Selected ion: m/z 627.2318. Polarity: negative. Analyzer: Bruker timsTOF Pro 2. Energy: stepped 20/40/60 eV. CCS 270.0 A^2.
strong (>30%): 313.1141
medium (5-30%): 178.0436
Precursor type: [2M-H]-. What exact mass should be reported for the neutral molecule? 314.1201. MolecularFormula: C16H18N4OS. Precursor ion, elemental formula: C32H35N8O2S2-. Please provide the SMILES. c12nc(CC)nc(NCc3[nH]cc(C)c(=O)c3C)c1ccs2.
